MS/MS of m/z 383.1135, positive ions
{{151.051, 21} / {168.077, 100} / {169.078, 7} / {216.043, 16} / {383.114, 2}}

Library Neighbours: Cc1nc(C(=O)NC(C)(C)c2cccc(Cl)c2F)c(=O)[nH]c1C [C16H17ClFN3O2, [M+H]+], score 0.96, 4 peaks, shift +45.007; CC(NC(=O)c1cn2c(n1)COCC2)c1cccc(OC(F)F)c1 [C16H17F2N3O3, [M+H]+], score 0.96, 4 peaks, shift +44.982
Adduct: [M+H]+
Neutral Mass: 382.1053
Formula: C17H14F4N4O2
Precursor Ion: C17H15F4N4O2+
Smiles: O=C(NC(c1c[nH]c2cccc(F)c12)C(F)(F)F)c1cn2c(n1)COCC2
Name: N-[2,2,2-trifluoro-1-(4-fluoro-1H-indol-3-yl)ethyl]-5H,6H,8H-imidazo[2,1-c][1,4]oxazine-2-carboxamide
Instrument: Bruker timsTOF Pro 2
Collision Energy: 20 eV
Ccs: 188.8
